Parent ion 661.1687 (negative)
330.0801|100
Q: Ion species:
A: [2M-H]-
Q: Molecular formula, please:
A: C17H17NO4S
Q: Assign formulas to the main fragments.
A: 330.0801 C17H16NO4S-
Q: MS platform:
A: Bruker timsTOF Pro 2
Q: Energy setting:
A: 20 eV
Q: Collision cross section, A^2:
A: 247.0
